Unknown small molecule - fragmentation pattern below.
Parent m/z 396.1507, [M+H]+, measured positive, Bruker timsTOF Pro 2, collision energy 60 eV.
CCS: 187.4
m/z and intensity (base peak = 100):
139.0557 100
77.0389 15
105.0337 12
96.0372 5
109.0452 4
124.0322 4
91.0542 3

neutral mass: 395.1427
precursor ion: C17H23FN5O3S+
fragments: 139.0557 C8H8FO+, 105.0337 C7H5O+, 77.0389 C6H5+
diagnostic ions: 109.0452 = fluorobenzyl, 91.0542 = benzyl/tropylium, 77.0389 = phenyl
formula: C17H22FN5O3S
rdbe: 9
groups: amide, methoxy, thioether, benzene ring, aryl fluoride
smiles: COc1ccc(CN(C)C(=O)CSc2nnnn2CC2CCCO2)cc1F
